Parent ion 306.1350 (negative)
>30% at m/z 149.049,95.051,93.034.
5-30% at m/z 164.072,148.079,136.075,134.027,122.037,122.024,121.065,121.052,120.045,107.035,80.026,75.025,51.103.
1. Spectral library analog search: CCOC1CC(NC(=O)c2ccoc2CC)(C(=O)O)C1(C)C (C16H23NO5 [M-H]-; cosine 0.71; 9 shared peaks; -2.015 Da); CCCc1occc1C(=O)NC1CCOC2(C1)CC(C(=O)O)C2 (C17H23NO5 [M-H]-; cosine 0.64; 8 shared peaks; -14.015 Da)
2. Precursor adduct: [M-H]-
3. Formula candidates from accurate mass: C16H21NO5 (+1.0 ppm), C17H25NS2 (-1.8 ppm), C14H18FN5O2 (-7.1 ppm); 25 CHNOPSFCl formulas within 10 ppm
4. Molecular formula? C16H21NO5
5. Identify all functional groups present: carboxylic acid; amide; furan
6. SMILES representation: Cc1coc(C)c1C(=O)NC1CCOC2(C1)CC(C(=O)O)C2
7. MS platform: Bruker timsTOF Pro 2
8. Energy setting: 60 eV
9. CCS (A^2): 187.3
